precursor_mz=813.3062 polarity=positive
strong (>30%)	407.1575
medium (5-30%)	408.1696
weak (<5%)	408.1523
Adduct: [2M+H]+
Formula: C21H21F3N2O3
Fragments: 407.1575 C21H22F3N2O3+
Instrument: Bruker timsTOF Pro 2
Collision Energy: 20 eV
Ccs: 269.7
